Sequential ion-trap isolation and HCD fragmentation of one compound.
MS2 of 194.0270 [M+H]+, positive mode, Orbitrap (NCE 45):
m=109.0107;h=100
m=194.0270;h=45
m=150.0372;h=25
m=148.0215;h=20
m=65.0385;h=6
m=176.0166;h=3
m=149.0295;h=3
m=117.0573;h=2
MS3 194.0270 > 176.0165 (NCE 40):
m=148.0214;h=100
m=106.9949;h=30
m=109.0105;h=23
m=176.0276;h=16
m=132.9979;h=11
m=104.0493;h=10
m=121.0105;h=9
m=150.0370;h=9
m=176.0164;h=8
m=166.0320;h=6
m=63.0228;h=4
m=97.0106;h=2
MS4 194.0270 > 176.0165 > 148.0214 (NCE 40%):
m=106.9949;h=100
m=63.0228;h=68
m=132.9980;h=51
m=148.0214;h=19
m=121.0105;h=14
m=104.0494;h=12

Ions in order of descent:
C9H8NO2S+ -(H2O)-> C9H6NOS+ -(CO)-> C8H6NS+
1. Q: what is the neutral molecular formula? C9H7NO2S
2. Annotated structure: Cc1nc2ccc(C(=O)O)cc2s1
